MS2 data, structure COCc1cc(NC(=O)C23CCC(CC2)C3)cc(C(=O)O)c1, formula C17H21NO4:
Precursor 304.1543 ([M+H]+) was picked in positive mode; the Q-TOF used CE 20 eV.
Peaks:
dominant [> 30 %] | 272.1299 [C16H18NO3+]
intermediate [5–30 %] | 93.0710 [C7H9+], 185.1320
